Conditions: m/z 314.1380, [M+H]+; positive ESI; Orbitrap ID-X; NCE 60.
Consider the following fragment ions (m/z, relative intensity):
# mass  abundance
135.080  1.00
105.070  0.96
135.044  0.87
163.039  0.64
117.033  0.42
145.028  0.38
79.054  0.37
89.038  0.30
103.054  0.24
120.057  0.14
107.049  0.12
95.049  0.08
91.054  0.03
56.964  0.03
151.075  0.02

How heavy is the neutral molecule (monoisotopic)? 313.1314
Precursor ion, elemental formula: C18H20NO4+
Give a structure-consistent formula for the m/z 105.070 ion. C8H9+
Telltale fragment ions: 163.039 = caffeoyl acylium; 107.049 = hydroxybenzyl
MolecularFormula: C18H19NO4
What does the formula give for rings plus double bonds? 10
Likely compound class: Phenols
Structure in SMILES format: COc1ccc(CCNC(=O)C=Cc2ccc(O)c(O)c2)cc1
Which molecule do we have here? N-Caffeoyl O-methyltyramine
